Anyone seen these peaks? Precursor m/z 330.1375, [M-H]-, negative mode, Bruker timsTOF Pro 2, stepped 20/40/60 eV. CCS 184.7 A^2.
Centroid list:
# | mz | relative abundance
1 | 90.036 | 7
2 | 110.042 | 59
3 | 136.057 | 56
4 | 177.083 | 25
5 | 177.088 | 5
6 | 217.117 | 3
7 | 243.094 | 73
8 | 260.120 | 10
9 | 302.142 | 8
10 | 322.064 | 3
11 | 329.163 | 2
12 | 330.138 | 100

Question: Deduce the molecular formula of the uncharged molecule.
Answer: C16H18FN5O2
Question: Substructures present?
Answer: amide, lactam, benzene ring, aryl fluoride
Question: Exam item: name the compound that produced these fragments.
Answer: N-({1-[1-(3-fluorophenyl)-2-oxopiperidin-3-yl]-1H-1,2,3-triazol-4-yl}methyl)acetamide
Question: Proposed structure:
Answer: CC(=O)NCc1cn(C2CCCN(c3cccc(F)c3)C2=O)nn1
